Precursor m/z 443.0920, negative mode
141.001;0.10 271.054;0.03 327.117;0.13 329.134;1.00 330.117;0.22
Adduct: [M-H]-
Formula: C19H22F2N2O4S2
Fragments: 329.134 C18H21N2O2S-; 327.117 C18H19N2O2S-; 141.001 C6H5O2S-
Smiles: CCCCN1Cc2cccc(NS(=O)(=O)c3ccccc3S(=O)(=O)C(F)F)c2C1
Instrument: Bruker timsTOF Pro 2
Collision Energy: 40 eV
Ccs: 206.1
